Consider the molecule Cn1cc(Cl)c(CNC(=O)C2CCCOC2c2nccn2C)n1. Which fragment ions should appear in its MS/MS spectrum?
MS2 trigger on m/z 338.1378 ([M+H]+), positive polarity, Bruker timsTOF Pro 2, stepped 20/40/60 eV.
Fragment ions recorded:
SMALL: 175.0871 [C10H11N2O+], 133.0766 [C8H9N2+]. MEDIUM: 129.0222 [C5H6ClN2+], 121.0767 [C7H9N2+], 149.1084, 111.0456 [C6H7O2+], 122.0843 [C7H10N2+], 147.0928, 107.0613 [C6H7N2+], 120.0689 [C7H8N2+], 165.0666 [C8H9N2O2+], 95.0612 [C5H7N2+], 109.0404 [C5H5N2O+]. LARGE: 193.0978 [C10H13N2O2+], 338.1381 [C15H21ClN5O2+], 167.1187 [C9H15N2O+].
CCS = 178.7
